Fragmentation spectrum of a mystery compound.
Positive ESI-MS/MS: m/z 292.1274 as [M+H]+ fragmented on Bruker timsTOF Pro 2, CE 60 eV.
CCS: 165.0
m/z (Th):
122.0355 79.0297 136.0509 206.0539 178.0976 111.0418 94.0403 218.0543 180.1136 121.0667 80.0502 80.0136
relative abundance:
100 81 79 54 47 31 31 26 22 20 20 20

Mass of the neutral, [M+H]+ basis: 292.1274 - 1.0073 = 291.1201 Da
10 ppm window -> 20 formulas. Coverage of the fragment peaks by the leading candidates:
C12H16F3N3O2 +2.3 ppm, 100%
C8H18N7O3P -2.6 ppm, 96%
C10H13N9O2 +3.1 ppm, 96%
C14H17N3O4 -6.1 ppm, 96%
C15H15F2N3O +6.2 ppm, 96%
The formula C12H16F3N3O2 best accounts for the observed fragments, at +2.3 ppm and RDBE 5.
Consistent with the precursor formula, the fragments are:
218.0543 C8H7F3N3O+, loss of C4H10O
206.0539 C7H7F3N3O+, loss of C5H10O
180.1136 C9H14N3O+, loss of C3H3F3O
178.0976 C9H12N3O+, loss of C3H5F3O
136.0509 C6H6N3O+, loss of C6H11F3O
94.0403 C4H4N3+, loss of C8H13F3O2
80.0136 C4H2NO+, loss of C8H15F3N2O
Which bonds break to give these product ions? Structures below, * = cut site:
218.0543 *CN(C*)c1ccc(OCC(F)(F)F)nn1
The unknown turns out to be [(3S,4S)-4-methyl-1-[6-(2,2,2-trifluoroethoxy)pyridazin-3-yl]pyrrolidin-3-yl]methanol; its formula is C12H16F3N3O2 and its SMILES is CC1CN(c2ccc(OCC(F)(F)F)nn2)CC1CO.
